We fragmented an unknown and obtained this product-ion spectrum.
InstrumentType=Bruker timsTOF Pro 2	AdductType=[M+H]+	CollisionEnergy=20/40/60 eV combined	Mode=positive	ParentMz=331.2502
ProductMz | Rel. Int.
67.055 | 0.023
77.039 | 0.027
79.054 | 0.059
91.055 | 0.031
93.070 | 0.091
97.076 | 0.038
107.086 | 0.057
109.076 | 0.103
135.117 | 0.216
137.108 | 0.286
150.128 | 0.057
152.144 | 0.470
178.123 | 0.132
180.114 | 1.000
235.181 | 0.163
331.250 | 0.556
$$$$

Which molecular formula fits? C19H30N4O
What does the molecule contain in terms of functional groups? urea, pyrazole
Structure, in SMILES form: Cc1cc(C)n(CCCNC(=O)N2CC3CC4CC(C3)CC2C4)n1
Name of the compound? N-[3-(3,5-dimethyl-1H-pyrazol-1-yl)propyl]-4-azatricyclo[4.3.1.1,3,8]undecane-4-carboxamide
